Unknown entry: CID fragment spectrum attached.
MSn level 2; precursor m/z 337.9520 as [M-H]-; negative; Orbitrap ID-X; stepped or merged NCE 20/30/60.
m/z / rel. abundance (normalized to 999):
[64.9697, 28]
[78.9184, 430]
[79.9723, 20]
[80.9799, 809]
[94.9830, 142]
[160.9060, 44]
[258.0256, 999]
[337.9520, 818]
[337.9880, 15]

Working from [M-H]-: M = 337.9520 + 1.0073 = 338.9593 Da.
Allowing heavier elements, C10H14BrNO3S2 fits at -1.7 ppm (RDBE 4).
What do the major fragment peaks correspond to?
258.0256 C10H12NO3S2-, loss of hydrogen bromide (BrH)
160.9060 C4H2BrS-, loss of C6H11NO3S
80.9799 C4HS-, loss of C6H12BrNO3S
78.9184 Br-, loss of C10H13NO3S2; bromide
Matched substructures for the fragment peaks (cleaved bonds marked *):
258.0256 *c1ccc(S(=O)(=O)NCC2CCOCC2)s1
160.9060 *c1ccc(Br)s1
80.9799 *c1ccc(*)s1
The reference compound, O=S(=O)(NCC1CCOCC1)c1ccc(Br)s1, has the formula C10H14BrNO3S2.
